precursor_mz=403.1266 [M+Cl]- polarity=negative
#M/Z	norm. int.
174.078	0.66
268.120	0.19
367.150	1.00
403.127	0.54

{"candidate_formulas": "C16H19F3N6O (-0.1 ppm), C17H27ClF2O4 (+1.6 ppm), C13H25F5N2O2S (+4.1 ppm), C13H20N8O5 (+4.2 ppm), C11H22F2N8O2S (+4.8 ppm); 40 CHNOPSFCl formulas within 5 ppm", "formula": "C16H19F3N6O", "fragments": "367.150 C16H18F3N6O-, 268.120 C14H14N5O-, 174.078 C8H8N5-", "smiles": "Cn1nccc1-c1ccc(N2CCC(C(=O)NCC(F)(F)F)CC2)nn1", "instrument": "Orbitrap ID-X, MSn scans merged into one pseudo-MS2", "collision_energy": "stepped or merged NCE 15/20/40/60"}
